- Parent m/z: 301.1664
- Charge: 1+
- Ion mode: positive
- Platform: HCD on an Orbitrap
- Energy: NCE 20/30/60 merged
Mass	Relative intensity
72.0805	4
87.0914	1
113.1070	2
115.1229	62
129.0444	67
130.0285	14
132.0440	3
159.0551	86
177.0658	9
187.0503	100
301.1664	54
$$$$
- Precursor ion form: [M+H]+
- Chemical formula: C16H20N4O2
- Putative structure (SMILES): C1CN(CC)CCN1C(=O)Cn1cnc2ccccc2c1=O
